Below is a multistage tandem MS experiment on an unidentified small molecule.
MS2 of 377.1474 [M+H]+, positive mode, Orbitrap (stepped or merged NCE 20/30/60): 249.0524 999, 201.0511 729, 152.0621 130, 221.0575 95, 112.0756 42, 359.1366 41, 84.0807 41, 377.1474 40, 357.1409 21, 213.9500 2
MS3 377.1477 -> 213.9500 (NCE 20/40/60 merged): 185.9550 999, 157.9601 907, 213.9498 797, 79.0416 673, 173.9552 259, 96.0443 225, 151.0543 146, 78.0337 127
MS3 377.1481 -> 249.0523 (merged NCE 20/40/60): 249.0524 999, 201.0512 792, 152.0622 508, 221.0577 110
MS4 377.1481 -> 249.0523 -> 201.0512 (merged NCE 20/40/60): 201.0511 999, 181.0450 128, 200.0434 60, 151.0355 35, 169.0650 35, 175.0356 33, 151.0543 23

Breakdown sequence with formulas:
C20H20F3N2O2+ -(C6H12N2O)-> C14H8F3O+ -(CHFO)-> C13H7F2+
FORMULA: C20H19F3N2O2
SMILES: O=C(NC1CCCCNC1=O)c1ccccc1-c1ccc(C(F)(F)F)cc1
